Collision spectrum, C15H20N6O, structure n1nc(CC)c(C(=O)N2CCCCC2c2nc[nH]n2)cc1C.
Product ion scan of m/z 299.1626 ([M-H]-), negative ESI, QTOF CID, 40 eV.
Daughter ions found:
| m/z | Int. |
| ----- | ----- |
| 134.0722 | 100.0 |
| 177.0782 | 72.0 |
| 118.0403 | 29.8 |
| 121.0765 | 21.1 |
| 107.0488 | 12.9 |
| 164.0817 | 7.5 |
| 132.0574 | 5.3 |
| 108.0567 | 4.4 |
| 203.0940 | 3.8 |
| 149.0827 | 3.5 |
| 81.0339 | 3.1 |
| 299.1630 | 2.8 |
Collision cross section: 171.2
